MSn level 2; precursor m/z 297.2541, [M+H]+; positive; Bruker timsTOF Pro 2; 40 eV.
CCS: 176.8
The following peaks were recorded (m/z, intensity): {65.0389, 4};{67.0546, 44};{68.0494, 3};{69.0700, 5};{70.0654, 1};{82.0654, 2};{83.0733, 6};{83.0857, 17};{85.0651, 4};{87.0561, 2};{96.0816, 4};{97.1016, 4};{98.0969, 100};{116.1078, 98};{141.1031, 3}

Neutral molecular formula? C17H32N2O2. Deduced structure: CC(C)CC1(CNC(=O)N(C)CC2CC(O)C2)CCCC1.
